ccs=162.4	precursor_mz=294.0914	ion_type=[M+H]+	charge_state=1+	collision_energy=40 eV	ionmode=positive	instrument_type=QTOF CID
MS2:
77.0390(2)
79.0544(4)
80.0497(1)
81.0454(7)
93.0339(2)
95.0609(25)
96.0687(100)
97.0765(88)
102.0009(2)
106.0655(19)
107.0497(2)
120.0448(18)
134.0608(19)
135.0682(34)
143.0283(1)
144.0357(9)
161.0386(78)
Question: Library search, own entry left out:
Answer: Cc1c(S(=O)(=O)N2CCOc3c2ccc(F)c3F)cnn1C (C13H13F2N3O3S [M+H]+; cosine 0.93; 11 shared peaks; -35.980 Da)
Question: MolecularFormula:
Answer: C13H15N3O3S
Question: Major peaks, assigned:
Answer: 135.0682 C8H9NO+, 134.0608 C8H8NO+, 120.0448 C7H6NO+, 106.0655 C7H8N+, 97.0765 C5H9N2+, 96.0687 C5H8N2+, 95.0609 C5H7N2+, 81.0454 C4H5N2+
Question: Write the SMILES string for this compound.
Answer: Cc1nn(C)cc1S(=O)(=O)N1CCOc2ccccc21
